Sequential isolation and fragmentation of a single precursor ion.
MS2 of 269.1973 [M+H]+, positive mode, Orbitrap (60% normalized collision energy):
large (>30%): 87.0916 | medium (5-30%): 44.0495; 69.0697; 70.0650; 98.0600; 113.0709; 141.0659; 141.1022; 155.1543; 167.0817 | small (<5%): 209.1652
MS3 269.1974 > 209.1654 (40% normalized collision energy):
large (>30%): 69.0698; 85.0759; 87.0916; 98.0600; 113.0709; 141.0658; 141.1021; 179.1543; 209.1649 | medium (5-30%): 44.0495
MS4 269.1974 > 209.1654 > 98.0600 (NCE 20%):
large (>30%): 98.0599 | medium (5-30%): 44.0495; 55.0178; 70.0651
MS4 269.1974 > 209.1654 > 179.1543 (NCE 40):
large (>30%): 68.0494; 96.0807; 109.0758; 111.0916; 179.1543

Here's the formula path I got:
C13H25N4O2+ -(CH4N2O)-> C12H21N2O+ -(C7H13N)-> C5H8NO+
C13H25N4O2+ -(CH4N2O)-> C12H21N2O+ -(CH2O)-> C11H19N2+
Formula	C13H24N4O2
Smiles	NC(=O)NCCC(=O)N1CCN(C2CCCC2)CC1
